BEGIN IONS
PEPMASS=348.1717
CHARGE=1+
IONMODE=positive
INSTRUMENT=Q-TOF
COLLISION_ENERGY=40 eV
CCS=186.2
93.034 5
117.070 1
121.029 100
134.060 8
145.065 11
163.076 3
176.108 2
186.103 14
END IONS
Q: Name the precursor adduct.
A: [M+H]+
Q: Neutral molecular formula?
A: C21H21N3O2
Q: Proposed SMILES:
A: CC(C)Oc1ccccc1C(=O)N(C)c1ccc(-c2ccccc2)nn1
